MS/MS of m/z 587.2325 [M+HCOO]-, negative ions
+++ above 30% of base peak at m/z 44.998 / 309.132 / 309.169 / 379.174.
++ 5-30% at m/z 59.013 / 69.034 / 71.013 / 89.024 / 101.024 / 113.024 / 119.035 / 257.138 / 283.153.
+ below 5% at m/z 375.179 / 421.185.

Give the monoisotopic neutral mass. 542.2363
Which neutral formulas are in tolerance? C23H44ClN2O6PS (-0.6 ppm), C27H36ClN6O2P (+3.2 ppm), C28H35FN4O4S (-3.7 ppm), C26H38O12 (-3.7 ppm); 201 CHNOPSFCl formulas within 5 ppm
Determine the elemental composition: C26H38O12
What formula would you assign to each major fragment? 379.174 C20H27O7-; 309.169 C17H25O5-; 309.132 C16H21O6-; 89.024 C3H5O3-; 44.998 CHO2-
What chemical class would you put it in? Carbohydrates and carbohydrate conjugates
Inferred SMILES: O1C(CO)C(O)C(O)C(O)C1OC1OC=C2C(=O)OC3CC(C(C)CO)C(COC(=O)CC2C1=CC)C3C
Molecule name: Jasminin
Producing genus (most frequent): Jasminum
Instrument: Orbitrap ID-X
Energy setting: NCE 30
